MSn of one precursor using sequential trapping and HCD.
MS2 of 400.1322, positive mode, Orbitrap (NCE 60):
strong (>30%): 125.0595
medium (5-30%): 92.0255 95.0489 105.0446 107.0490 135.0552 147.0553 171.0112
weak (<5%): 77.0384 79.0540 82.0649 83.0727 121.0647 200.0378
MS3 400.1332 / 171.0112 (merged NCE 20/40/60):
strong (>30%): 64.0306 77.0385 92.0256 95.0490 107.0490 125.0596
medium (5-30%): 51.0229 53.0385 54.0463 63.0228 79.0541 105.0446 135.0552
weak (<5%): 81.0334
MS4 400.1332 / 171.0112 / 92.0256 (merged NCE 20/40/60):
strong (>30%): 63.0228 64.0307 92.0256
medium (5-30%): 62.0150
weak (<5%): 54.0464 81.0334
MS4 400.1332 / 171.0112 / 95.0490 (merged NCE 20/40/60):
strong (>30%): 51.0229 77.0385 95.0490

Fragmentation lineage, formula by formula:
C20H22N3O4S+, minus C13H15N3O gives C7H7O3S+, minus CH3O2S gives C6H4O+
C20H22N3O4S+, minus C13H15N3O gives C7H7O3S+, minus CO2S gives C6H7O+
Question: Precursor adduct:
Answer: [M+H]+
Question: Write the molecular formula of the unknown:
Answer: C20H21N3O4S
Question: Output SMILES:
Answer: COc1cccc(S(=O)(=O)N2CCCC(n3cnc4ccccc4c3=O)C2)c1
